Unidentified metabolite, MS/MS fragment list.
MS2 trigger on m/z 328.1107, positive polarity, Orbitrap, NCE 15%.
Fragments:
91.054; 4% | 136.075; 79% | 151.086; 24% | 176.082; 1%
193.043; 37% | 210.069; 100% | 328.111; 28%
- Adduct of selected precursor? [M+H]+
- What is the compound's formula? C17H17N3O2S
- Suggested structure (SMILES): CC(=O)Nc1cccc(NC(=S)NC(=O)Cc2ccccc2)c1
